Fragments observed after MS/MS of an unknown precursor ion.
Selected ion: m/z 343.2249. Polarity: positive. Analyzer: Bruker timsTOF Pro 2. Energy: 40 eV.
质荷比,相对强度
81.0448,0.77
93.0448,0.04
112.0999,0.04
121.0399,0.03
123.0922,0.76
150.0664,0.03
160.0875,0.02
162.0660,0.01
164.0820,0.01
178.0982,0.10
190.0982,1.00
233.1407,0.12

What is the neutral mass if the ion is [M+H]+? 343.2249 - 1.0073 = 342.2176 Da.
Within 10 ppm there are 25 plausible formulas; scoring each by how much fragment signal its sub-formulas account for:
C15H27FN6O2 -1.0 ppm, 61%
C18H26N6O +2.4 ppm, 100%
C16H31N4O2P -2.5 ppm, 61%
C17H30N2O5 +6.3 ppm, 64%
C15H30N6OS -7.5 ppm, 61%
Highest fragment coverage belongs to C18H26N6O, which deviates by +2.4 ppm and has RDBE 9.
The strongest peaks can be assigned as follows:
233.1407 C12H17N4O+, loss of C6H10N2
190.0982 C10H12N3O+, loss of C8H15N3
178.0982 C9H12N3O+, loss of C9H15N3
123.0922 C7H11N2+, loss of C11H16N4O
81.0448 C4H5N2+, loss of C14H22N4O
Putative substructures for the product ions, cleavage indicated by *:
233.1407 *CN1CCCN(C(=O)c2cnc(C)cn2)CC1
123.0922 *Cc1nccn1C(C)C
81.0448 *Cc1nccn1*
All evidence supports C18H26N6O with the connectivity Cc1cnc(C(=O)N2CCCN(Cc3nccn3C(C)C)CC2)cn1.
